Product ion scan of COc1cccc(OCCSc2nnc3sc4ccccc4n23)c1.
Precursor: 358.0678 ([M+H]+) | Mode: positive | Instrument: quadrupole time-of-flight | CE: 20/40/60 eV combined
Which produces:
358.0683 100 C17H16N3O2S2+
234.0161 95 C10H8N3S2+
177.9786 48
149.0186 41
151.0758 28 C9H11O2+
102.0341 23
165.9787 18
207.9983 18 C8H6N3S2+
